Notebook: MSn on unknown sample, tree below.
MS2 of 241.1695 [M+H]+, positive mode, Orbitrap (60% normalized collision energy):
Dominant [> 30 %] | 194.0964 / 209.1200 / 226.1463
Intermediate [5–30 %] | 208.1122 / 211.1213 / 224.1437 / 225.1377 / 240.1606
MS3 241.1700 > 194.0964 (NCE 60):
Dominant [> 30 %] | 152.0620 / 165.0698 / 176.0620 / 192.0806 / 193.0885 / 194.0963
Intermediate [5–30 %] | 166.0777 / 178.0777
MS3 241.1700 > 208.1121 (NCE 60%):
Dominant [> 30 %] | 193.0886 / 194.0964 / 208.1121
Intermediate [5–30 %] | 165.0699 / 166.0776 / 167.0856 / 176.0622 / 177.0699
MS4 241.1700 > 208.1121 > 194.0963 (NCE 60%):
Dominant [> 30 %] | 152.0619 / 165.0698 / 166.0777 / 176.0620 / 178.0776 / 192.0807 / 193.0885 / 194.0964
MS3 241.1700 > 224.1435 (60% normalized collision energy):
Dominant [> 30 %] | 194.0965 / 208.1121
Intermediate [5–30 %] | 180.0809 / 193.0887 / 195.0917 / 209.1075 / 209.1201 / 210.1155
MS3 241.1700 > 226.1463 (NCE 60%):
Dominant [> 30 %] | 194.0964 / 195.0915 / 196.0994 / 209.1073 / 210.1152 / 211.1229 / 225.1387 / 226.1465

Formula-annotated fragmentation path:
C16H21N2+ -(C2H9N)-> C14H12N+
C16H21N2+ -(CH7N)-> C15H14N+ -(CH2)-> C14H12N+
C16H21N2+ -(H3N)-> C16H18N+
C16H21N2+ -(CH3)-> C15H18N2+
Q: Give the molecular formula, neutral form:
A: C16H20N2
Q: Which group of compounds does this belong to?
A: Benzene and substituted derivatives / Biphenyls and derivatives
Q: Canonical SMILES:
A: Cc1cc(-c2cc(C)c(N)c(C)c2)cc(C)c1N
Q: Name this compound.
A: 3,3',5,5'-Tetramethylbenzidine
